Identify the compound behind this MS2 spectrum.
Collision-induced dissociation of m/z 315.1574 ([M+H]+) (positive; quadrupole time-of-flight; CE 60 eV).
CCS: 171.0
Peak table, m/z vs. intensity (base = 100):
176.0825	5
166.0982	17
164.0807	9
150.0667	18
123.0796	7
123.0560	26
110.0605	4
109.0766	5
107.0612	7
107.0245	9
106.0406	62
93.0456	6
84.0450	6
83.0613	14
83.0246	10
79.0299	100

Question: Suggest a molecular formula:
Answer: C15H18N6O2
Question: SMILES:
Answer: COc1cc(C)nc(N2CCN(C(=O)c3cnccn3)CC2)n1
